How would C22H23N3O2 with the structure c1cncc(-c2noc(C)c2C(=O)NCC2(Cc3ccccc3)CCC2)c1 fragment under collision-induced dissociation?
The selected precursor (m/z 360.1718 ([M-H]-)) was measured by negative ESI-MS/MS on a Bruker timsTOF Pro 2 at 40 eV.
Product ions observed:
mass | RA | Ion
82.029 | 100 | C4H4NO-
159.055 | 51 | C9H7N2O-
221.155 | 24 | 
CCS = 209.4
